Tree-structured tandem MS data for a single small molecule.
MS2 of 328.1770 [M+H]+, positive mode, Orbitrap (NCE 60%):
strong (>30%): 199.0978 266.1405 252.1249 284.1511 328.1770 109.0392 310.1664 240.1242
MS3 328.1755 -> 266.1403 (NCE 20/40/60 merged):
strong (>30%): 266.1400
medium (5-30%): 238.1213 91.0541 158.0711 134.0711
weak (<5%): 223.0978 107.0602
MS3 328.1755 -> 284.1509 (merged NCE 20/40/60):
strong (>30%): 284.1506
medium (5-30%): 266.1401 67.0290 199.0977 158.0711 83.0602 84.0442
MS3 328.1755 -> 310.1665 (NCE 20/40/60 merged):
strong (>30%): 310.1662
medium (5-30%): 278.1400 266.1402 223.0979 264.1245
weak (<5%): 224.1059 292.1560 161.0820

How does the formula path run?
C17H22N5O2+ -(C2H6O2)-> C15H16N5+
C17H22N5O2+ -(C2H4O)-> C15H18N5O+
C17H22N5O2+ -(H2O)-> C17H20N5O+
Formula: C17H21N5O2
Smiles: Cc1cccc(-c2nc3nc(C)cc(N(CCO)CCO)n3n2)c1
Name: 2-[(2-HYDROXYETHYL)[5-METHYL-2-(3-METHYLPHENYL)-[1,2,4]TRIAZOLO[1,5-A]PYRIMIDIN-7-YL]AMINO]ETHAN-1-OL
